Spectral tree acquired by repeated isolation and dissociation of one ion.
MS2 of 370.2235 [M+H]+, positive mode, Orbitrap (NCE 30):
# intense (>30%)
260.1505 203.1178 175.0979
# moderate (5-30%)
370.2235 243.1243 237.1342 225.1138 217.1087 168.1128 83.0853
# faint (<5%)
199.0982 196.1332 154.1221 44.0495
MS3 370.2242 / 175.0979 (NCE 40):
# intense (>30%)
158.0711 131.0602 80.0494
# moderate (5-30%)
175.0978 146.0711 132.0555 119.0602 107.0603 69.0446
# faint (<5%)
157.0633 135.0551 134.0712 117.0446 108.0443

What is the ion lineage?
C20H28N5O2+, minus C11H17NO2 gives C9H11N4+
- What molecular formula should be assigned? C20H27N5O2
- SMILES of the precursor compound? CC(CC(=O)NCc1cccnc1-n1ccnc1)NC(=O)C1CCCCC1
